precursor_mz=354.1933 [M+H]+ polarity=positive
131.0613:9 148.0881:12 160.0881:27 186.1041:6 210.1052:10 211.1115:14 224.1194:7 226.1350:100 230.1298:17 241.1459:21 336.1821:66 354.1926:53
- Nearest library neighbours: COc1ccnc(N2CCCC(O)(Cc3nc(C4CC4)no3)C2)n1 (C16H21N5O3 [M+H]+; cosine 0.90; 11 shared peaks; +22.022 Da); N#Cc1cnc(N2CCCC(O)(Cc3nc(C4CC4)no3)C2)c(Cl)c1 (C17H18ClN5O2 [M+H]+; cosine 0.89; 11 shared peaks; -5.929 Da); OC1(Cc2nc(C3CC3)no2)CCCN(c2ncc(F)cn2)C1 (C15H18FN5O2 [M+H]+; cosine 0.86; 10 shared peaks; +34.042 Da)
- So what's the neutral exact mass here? 353.1852
- Give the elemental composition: C19H23N5O2
- Key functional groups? alcohol; nitrile; pyridine; piperidine
- Structure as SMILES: C1CN(c2nc(C)cc(C)c2C#N)CC(O)(Cc2nc(C3CC3)no2)C1
- Instrument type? Bruker timsTOF Pro 2
- CE: 20/40/60 eV combined
- Collision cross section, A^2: 188.6
